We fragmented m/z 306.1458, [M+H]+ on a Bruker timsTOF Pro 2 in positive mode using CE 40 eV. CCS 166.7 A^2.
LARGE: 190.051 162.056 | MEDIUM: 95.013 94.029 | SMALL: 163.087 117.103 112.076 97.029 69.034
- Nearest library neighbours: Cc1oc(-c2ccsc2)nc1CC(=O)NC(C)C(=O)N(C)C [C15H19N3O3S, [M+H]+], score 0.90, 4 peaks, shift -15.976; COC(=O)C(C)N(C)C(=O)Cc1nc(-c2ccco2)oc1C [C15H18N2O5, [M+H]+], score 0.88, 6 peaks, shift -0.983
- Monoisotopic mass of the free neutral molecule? 305.1376
- Proposed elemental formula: C15H19N3O4
- Top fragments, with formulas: 190.051 C10H8NO3+; 162.056 C9H8NO2+; 94.029 C5H4NO+
- Hydrogen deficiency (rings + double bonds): 8
- Give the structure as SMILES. CCN(CC(=O)NC)C(=O)Cc1nc(-c2ccco2)oc1C
- What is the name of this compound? 2-{N-ethyl-2-[2-(furan-2-yl)-5-methyl-1,3-oxazol-4-yl]acetamido}-N-methylacetamide
